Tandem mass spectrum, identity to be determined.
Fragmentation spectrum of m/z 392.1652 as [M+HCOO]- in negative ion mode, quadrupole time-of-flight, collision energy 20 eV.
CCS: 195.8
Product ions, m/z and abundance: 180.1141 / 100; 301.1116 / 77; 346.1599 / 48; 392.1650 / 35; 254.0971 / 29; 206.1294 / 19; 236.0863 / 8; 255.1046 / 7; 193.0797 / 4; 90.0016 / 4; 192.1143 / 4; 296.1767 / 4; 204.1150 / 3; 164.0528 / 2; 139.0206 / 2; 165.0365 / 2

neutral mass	347.1667
neutral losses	CH2O2 (formic acid from the adduct) to 346.1599
formula	C18H25N3O2S
rdbe	8
groups	nitrile, urea, benzene ring
smiles	N#CC1CCC(CNC(=O)NCCS(=O)Cc2ccccc2)CC1
